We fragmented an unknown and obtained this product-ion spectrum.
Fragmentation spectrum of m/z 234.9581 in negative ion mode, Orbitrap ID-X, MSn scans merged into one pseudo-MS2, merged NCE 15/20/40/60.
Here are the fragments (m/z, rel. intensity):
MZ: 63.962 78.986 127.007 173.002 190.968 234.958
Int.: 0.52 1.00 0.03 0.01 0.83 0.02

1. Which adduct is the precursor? [M-H]-
2. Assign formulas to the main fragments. 190.968 C5H4ClN2O2S-, 78.986 CH3O2S-, 63.962 O2S-
3. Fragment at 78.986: CH3O2S-
4. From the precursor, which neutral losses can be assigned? CO2 (carbon dioxide) to 190.968
5. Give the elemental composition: C6H5ClN2O4S
6. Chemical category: Diazines / Pyrimidines and pyrimidine derivatives
7. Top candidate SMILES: c1(S(C)(=O)=O)ncc(Cl)c(C(=O)O)n1
